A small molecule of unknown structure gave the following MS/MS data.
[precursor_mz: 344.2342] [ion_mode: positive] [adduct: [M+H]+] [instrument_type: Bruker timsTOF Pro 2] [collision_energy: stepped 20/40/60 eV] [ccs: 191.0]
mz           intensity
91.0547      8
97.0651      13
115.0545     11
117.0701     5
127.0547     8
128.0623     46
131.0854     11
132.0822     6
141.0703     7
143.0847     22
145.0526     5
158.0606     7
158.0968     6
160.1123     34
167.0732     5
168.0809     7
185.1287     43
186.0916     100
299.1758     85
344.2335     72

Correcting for [M+H]+, the parent compound comes out at 344.2342 - 1.0073 = 343.2269 Da.
For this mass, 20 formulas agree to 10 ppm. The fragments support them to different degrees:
C11H31FN7O2P +2.4 ppm, 53%
C20H29N3O2 +2.8 ppm, 93%
C10H27F2N9O2 +3.9 ppm, 55%
C15H30ClN7 +5.2 ppm, 48%
C20H29N3O2 accounts for the largest share of fragment intensity and is selected (+2.8 ppm, RDBE 8).
Formulas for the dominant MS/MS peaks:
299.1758 C18H23N2O2+, loss of dimethylamine or ethylamine (C2H7N)
186.0916 C12H12NO+, loss of C8H18N2O
185.1287 C9H17N2O2+, loss of C11H13N
160.1123 C11H14N+, loss of C9H16N2O2
143.0847 C11H11+, loss of C9H19N3O2
128.0623 C10H8+, loss of C10H22N3O2
97.0651 C6H9O+, loss of C14H21N3O
It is N-{[4-(dimethylamino)oxan-4-yl]methyl}-5-phenyl-1,2,3,6-tetrahydropyridine-1-carboxamide, C20H29N3O2; SMILES string CN(C)C1(CNC(=O)N2CCC=C(c3ccccc3)C2)CCOCC1.
